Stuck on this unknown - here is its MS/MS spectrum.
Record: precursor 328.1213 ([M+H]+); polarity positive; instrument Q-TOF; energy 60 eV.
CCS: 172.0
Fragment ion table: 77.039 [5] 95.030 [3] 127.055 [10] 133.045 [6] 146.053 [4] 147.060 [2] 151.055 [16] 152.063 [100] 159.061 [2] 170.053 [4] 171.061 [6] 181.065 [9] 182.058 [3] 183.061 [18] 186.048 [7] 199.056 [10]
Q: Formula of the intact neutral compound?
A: C16H14FN5O2
Q: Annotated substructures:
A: amide, benzene ring, aryl fluoride
Q: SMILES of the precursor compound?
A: O=C(Cn1cnnn1)NCc1ccccc1Oc1ccccc1F
